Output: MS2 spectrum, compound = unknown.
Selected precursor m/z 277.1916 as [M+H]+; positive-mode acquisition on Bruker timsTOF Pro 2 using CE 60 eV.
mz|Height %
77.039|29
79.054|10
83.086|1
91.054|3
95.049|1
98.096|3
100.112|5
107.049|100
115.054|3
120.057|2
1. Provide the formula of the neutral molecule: C16H24N2O2
2. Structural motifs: phenol, urea, benzene ring
3. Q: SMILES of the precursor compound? C(c1ccc(O)cc1)C(C)NC(=O)N1CCCCCC1
